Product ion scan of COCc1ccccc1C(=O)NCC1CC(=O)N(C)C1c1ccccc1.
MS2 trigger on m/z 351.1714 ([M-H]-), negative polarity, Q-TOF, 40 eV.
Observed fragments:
mass/charge & Int. \\
132.046 & 100 \\
157.052 & 11 \\
146.061 & 8 \\
102.035 & 4 \\
172.076 & 4 \\
131.036 & 3 \\
128.050 & 2 \\
Ion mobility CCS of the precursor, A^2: 188.7
